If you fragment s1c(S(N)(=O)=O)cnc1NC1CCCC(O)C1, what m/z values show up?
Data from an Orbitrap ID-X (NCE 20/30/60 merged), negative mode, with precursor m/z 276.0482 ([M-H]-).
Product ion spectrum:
61.9701 43
63.9619 14
79.9806 100
95.9783 3
113.0048 2
195.0591 6
212.0618 10
212.0858 3
213.0697 4
276.0476 60
